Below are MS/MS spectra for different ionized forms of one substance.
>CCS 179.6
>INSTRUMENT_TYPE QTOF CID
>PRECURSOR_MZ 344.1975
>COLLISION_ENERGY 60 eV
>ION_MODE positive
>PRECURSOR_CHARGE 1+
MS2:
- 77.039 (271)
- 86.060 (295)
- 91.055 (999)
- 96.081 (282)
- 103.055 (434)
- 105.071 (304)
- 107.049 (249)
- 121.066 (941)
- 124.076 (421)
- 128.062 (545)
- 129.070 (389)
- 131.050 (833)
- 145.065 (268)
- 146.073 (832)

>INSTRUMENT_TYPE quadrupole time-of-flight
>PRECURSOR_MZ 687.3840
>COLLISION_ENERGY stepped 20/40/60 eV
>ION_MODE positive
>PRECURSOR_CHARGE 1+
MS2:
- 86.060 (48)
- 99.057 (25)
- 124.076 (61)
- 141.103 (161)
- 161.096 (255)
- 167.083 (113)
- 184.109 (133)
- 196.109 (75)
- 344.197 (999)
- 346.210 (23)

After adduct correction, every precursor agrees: 343.1902 from 344.1975 as [M+H]+, 343.1884 from 687.3840 as [2M+H]+.
1. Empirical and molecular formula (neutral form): C19H25N3O3
2. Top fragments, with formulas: from the [2M+H]+ precursor, 344.197 C19H26N3O3+, 184.109 C8H14N3O2+, 167.083 C8H11N2O2+, 161.096 C11H13O+, 141.103 C7H13N2O+
3. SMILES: COc1cccc(C2CC2CNC(=O)N2CC(N3CCCC3=O)C2)c1
